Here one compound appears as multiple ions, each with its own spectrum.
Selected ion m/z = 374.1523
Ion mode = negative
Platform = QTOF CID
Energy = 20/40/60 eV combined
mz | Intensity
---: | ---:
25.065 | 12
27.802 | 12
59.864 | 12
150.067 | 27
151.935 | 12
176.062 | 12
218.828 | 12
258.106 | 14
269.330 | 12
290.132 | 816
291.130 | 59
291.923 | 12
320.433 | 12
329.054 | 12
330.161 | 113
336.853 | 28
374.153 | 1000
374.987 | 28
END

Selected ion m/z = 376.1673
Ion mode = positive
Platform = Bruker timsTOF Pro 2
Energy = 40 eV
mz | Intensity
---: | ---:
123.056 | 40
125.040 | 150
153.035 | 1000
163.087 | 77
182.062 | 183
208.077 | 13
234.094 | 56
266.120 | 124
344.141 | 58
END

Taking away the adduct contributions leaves 375.1596 from 374.1523 as [M-H]-; 375.1600 from 376.1673 as [M+H]+.
FORMULA: C19H22FN3O4
FRAGMENTS: from the [M-H]- precursor, 330.161 C18H21FN3O2-; 290.132 C15H17FN3O2-
SMILES: COC1(c2nc(C3CC3)no2)CCN(Cc2ccc(C(=O)O)cc2F)CC1
NAME: 4-{[4-(3-cyclopropyl-1,2,4-oxadiazol-5-yl)-4-methoxypiperidin-1-yl]methyl}-3-fluorobenzoic acid
